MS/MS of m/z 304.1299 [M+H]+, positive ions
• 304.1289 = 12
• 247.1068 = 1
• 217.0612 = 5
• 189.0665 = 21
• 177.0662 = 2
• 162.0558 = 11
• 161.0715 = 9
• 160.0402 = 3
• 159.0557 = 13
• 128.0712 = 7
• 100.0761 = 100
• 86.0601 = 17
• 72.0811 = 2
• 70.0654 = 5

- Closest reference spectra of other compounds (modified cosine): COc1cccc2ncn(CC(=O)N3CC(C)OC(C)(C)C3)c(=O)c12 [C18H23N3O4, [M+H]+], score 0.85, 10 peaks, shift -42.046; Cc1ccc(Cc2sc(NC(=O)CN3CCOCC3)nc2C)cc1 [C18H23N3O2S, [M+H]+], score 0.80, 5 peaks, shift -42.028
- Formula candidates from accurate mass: C15H17N3O4 (+2.4 ppm), C12H21ClF3NO2 (+4.4 ppm), C16H18FN3S (+6.9 ppm); 36 CHNOPSFCl formulas within 10 ppm
- Which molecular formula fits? C15H17N3O4
- What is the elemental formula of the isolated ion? C15H18N3O4+
- Fragment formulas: 217.0612 C11H9N2O3+, 189.0665 C10H9N2O2+, 161.0715 C9H9N2O+, 159.0557 C9H7N2O+, 128.0712 C6H10NO2+, 100.0761 C5H10NO+, 86.0601 C4H8NO+, 70.0654 C4H8N+
- In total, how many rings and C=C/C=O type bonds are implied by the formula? 9
- Detected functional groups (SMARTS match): amide, methoxy, benzene ring, morpholine, pyrimidine
- Can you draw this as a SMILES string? COc1ccc2c(=O)n(CC(=O)N3CCOCC3)cnc2c1
- MS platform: Bruker timsTOF Pro 2
- CE: 40 eV
- Collision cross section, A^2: 171.6
